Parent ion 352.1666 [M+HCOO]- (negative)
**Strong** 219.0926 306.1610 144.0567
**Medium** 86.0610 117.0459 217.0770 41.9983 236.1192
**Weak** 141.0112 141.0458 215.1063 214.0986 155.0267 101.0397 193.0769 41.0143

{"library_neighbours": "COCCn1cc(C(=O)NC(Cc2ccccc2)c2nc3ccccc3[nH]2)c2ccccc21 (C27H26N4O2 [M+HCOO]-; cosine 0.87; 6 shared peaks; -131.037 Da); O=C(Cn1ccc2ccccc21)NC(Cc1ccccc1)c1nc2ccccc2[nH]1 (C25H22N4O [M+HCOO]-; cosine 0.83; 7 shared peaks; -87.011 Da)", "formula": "C19H21N3O", "fragments": "306.1610 C19H20N3O-, 219.0926 C15H11N2-, 144.0567 C8H6N3-", "neutral_losses": "CH2O2 (formic acid from the adduct) to 306.1610", "smiles": "CC(C)C(=O)NC(Cc1ccccc1)c1nc2ccccc2[nH]1", "instrument": "Orbitrap ID-X, MSn scans merged into one pseudo-MS2", "collision_energy": "NCE 15/20/40/60 merged"}
